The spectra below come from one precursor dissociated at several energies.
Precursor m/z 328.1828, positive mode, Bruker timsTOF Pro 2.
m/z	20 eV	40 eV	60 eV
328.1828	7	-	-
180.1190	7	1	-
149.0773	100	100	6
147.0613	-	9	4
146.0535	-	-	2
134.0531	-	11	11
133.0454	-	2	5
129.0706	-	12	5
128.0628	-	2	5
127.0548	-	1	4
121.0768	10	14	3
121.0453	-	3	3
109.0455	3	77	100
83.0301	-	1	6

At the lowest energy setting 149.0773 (C10H10F+) is the base peak; at the highest, 109.0455 (C7H6F+) is.
1. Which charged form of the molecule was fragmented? [M+H]+
2. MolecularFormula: C19H22FN3O
3. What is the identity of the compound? N-[cyclopropyl(4-fluorophenyl)methyl]-N-methyl-4,5,6,7-tetrahydro-1H-indazole-4-carboxamide
4. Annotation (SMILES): CN(C(=O)C1CCCc2[nH]ncc21)C(c1ccc(F)cc1)C1CC1
